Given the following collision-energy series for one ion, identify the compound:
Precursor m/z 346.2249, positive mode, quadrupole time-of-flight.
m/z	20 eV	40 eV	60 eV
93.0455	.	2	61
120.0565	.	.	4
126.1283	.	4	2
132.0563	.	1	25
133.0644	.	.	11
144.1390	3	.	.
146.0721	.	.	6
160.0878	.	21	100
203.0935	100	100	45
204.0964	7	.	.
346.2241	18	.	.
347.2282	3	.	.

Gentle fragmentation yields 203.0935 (C10H11N4O+) as the main ion, while stronger fragmentation makes 160.0878 (C9H10N3+) the main ion.
- What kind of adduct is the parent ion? [M+H]+
- Annotated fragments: 203.0935 C10H11N4O+, 160.0878 C9H10N3+, 132.0563 C7H6N3+, 93.0455 C5H5N2+
- Which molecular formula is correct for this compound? C18H27N5O2
- 2D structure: CC1(C)CN(C(=O)NCCCc2nnc3ccccn23)CC(C)(C)O1
